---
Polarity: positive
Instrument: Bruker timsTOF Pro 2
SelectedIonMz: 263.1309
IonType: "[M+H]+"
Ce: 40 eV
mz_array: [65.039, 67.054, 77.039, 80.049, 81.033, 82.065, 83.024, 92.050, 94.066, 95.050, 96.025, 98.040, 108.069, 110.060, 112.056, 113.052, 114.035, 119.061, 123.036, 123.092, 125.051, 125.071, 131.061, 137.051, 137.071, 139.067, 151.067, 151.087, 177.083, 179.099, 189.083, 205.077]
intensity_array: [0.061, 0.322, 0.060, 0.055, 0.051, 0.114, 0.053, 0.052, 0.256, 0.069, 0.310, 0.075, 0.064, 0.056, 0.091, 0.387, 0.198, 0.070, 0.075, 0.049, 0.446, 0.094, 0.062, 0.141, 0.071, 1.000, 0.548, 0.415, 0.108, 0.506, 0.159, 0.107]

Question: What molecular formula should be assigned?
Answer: C13H15FN4O
Question: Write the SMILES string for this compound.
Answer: Cc1noc(C2CCCN(c3ncccc3F)C2)n1
